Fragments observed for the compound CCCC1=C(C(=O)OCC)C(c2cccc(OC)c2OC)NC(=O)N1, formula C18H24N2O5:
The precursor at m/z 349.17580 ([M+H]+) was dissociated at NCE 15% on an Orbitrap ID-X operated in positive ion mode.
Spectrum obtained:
303.13433:38[C16H19N2O4+] 289.14378:100[C17H21O4+] 247.09679:22[C14H15O4+] 243.10181:23[C15H15O3+] 217.12264:19[C14H17O2+] 216.11477:20[C14H16O2+] 211.10787:49[C10H15N2O3+] 202.09889:16[C13H14O2+]
